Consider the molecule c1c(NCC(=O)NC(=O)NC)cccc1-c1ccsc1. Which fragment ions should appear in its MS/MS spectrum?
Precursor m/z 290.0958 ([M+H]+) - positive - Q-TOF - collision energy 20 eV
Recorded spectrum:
peak_mz|abundance
115.0497|7
115.0535|2
188.0537|100
190.0504|7
191.0489|2
215.0644|2
259.0545|27
CCS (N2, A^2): 171.7
